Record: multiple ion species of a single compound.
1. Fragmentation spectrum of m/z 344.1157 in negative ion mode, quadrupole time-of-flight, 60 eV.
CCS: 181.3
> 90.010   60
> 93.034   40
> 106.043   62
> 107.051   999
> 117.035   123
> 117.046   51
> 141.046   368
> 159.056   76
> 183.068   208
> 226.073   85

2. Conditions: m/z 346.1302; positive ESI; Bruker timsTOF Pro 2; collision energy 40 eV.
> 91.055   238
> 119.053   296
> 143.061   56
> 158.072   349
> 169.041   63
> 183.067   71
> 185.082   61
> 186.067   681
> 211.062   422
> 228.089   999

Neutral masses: 345.1230 from 344.1157 as [M-H]-, 345.1229 from 346.1302 as [M+H]+.
1. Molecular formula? C19H15N5O2
2. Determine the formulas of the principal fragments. from the [M+H]+ precursor, 228.089 C11H10N5O+, 211.062 C11H7N4O+, 185.082 C10H9N4+, 183.067 C10H7N4+, 91.055 C7H7+
3. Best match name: 6-[(2,3-dihydro-1-benzofuran-3-yl)amino]-1-phenyl-1H,4H,5H-pyrazolo[3,4-d]pyrimidin-4-one
4. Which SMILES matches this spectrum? O=c1[nH]c(NC2COc3ccccc32)nc2c1cnn2-c1ccccc1
